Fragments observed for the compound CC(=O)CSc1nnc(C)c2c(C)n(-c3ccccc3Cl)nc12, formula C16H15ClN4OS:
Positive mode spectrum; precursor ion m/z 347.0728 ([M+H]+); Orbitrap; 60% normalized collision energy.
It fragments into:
[272.083,1.00]
[259.075,0.70]
[242.048,0.48]
[271.075,0.46]
[255.070,0.37]
[305.063,0.37]
[43.018,0.27]
[218.048,0.22]
[177.036,0.20]
[290.039,0.20]
[152.026,0.19]
[176.028,0.19]
[291.047,0.15]
[240.047,0.14]
[227.064,0.13]
